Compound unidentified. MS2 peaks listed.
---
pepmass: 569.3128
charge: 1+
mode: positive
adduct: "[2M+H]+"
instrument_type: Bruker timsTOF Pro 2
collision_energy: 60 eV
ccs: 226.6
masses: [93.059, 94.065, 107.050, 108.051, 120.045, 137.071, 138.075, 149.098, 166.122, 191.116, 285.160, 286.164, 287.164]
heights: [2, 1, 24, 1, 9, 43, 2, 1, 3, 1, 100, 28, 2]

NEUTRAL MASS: 284.1525
PRECURSOR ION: C34H41N4O4+
FRAGMENTS: 285.160 C17H21N2O2+, 137.071 C7H9N2O+, 107.050 C7H7O+
DIAGNOSTIC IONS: 107.050 = hydroxybenzyl
FORMULA: C17H20N2O2
RDBE: 9
GROUPS: amide; phenol; benzene ring; pyridine
SMILES: CC(CCc1ccc(O)cc1)NC(=O)Cc1cccnc1
